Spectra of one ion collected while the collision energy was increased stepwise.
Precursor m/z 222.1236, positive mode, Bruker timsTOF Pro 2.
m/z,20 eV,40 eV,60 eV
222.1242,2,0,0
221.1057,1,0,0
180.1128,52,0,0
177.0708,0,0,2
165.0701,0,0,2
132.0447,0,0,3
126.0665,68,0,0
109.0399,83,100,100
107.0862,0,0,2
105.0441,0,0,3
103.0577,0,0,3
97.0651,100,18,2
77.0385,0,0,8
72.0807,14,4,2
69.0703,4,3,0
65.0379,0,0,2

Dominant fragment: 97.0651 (C6H9O+) at low energy, 109.0399 (C5H5N2O+) at high energy.
Adduct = [M+H-CH3OH]+
Fragments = 180.1128 C9H14N3O+; 126.0665 C5H8N3O+; 109.0399 C5H5N2O+; 97.0651 C6H9O+; 72.0807 C4H10N+
Formula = C12H19N3O3
Smiles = CCC(C)(CC(=O)OC)NC(=O)c1cc(C)n[nH]1
Name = methyl 3-methyl-3-[(3-methyl-1H-pyrazol-5-yl)formamido]pentanoate
